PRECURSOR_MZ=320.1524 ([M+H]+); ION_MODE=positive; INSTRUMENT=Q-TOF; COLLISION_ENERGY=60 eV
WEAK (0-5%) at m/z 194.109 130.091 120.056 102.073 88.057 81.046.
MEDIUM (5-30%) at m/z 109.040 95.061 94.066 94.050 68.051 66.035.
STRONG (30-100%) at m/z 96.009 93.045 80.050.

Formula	C15H18FN5O2
Name	N-{[(2S,4S)-4-fluoro-1-[(pyrimidin-5-yl)methyl]pyrrolidin-2-yl]methyl}-N-methyl-1,2-oxazole-3-carboxamide
Smiles	CN(CC1CC(F)CN1Cc1cncnc1)C(=O)c1ccon1
